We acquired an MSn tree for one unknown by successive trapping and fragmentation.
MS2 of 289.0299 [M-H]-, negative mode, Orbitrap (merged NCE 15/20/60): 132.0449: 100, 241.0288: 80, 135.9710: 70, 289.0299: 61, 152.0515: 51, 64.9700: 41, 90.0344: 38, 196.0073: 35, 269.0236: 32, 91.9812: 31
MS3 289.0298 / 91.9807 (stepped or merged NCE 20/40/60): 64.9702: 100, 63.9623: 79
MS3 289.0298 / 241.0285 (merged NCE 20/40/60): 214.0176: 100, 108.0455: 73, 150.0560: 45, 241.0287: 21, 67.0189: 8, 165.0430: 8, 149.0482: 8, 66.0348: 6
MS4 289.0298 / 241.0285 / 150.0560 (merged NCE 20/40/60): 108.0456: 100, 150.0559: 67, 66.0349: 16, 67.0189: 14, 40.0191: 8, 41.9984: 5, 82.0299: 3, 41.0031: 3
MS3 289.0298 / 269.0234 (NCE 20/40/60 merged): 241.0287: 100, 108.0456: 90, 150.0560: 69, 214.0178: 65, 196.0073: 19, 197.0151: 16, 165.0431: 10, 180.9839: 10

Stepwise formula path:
C10H10FN2O5S-, minus C9H8FNO3 gives CH2NO2S-
C10H10FN2O5S-, minus CHFO gives C9H9N2O4S-
C10H10FN2O5S-, minus FH gives C10H9N2O5S-
formula: C10H11FN2O5S
smiles: CC(=O)Nc1ccc(S(=O)(=O)NCC(=O)O)c(F)c1
